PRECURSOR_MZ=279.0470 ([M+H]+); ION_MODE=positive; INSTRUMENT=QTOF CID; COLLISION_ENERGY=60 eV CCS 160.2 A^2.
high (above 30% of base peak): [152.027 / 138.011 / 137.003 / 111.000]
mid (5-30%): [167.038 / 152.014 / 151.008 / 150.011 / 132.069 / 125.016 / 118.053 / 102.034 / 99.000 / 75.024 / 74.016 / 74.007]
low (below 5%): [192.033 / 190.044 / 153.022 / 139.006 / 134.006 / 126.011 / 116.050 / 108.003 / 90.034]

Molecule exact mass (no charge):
278.0393
Assign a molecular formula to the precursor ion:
C12H12ClN4S+
For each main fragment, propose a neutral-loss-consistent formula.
192.033 C9H7ClN3+; 190.044 C9H8N3S+; 167.038 C6H7N4S+; 151.008 C5H3N4S+; 125.016 C7H6Cl+; 111.000 C6H4Cl+; 75.024 C6H3+; 74.016 C6H2+
Formula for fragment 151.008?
C5H3N4S+
The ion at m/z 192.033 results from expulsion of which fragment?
C3H5NS
Key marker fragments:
125.016 = chlorobenzyl
What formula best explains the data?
C12H11ClN4S
Ring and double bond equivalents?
9
Which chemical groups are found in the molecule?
nitrile, thioether, benzene ring, aryl chloride
Any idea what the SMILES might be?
Cn1c(SCCC#N)nnc1-c1ccc(Cl)cc1
